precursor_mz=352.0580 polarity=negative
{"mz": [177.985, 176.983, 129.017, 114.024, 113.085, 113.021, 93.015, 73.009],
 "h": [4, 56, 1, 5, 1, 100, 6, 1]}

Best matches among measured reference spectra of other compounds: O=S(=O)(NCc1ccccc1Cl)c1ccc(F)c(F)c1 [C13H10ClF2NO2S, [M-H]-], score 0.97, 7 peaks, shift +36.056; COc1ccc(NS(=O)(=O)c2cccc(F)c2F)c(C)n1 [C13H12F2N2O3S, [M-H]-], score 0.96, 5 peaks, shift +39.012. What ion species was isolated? [M-H]-. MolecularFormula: C15H13F2N3O3S. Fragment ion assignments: 176.983 C6H3F2O2S-; 113.021 C6H3F2-. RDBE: 10. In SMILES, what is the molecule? Cc1ccc(-c2n[nH]c(NS(=O)(=O)c3ccc(F)c(F)c3)c2C)o1. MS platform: Bruker timsTOF Pro 2. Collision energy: 40 eV. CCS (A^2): 178.5.
